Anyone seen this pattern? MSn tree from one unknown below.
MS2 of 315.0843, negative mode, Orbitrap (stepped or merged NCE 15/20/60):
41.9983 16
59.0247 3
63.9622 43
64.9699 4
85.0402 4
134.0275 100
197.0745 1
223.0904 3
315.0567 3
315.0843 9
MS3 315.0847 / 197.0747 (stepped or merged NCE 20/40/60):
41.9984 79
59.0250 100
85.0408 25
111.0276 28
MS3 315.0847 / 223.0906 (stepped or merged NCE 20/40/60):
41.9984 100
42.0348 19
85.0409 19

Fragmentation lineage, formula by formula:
C13H19N2O3S2-, minus C4H6O2S gives C9H13N2OS-
C13H19N2O3S2-, minus C2H4O2S gives C11H15N2OS-
1. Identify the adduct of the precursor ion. [M-H]-
2. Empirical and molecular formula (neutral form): C13H20N2O3S2
3. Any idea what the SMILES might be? Cc1ccc(CC(C)NC(=O)N2CCS(=O)(=O)CC2)s1
